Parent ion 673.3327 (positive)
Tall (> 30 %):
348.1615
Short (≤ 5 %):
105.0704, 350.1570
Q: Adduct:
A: [2M+Na]+
Q: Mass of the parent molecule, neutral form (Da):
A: 325.1712
Q: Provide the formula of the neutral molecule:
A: C17H27NO3S
Q: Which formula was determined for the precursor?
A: C34H54N2NaO6S2+
Q: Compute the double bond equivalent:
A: 5
Q: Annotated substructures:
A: sulfonamide, benzene ring, piperidine
Q: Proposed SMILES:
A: Cc1cccc(CS(=O)(=O)N2CCC(OCC(C)C)CC2)c1
Q: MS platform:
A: Bruker timsTOF Pro 2
Q: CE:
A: 60 eV
Q: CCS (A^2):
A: 270.6
